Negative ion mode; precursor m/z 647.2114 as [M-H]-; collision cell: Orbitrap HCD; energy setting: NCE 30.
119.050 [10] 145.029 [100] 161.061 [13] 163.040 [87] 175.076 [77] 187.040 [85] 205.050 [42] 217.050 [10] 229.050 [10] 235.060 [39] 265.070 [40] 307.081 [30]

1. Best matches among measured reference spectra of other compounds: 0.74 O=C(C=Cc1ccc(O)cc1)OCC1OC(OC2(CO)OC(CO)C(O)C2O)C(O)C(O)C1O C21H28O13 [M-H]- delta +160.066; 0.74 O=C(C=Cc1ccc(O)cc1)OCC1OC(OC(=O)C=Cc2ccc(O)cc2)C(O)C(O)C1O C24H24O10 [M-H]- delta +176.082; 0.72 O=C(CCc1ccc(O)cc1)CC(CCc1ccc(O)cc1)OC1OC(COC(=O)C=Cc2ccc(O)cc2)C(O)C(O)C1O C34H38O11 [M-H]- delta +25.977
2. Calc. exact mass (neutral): 648.2207
3. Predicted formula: C35H36O12
4. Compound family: Cinnamic acids and derivatives / Hydroxycinnamic acids and derivatives
5. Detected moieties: ester, phenol, alcohol, benzene ring
6. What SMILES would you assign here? CC1CC(OC2OC(COC(=O)C=Cc3ccc(O)cc3)C(OC(=O)C=Cc3ccc(O)cc3)C(O)C2O)Cc2cc(O)cc(O)c21
7. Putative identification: feroxin B
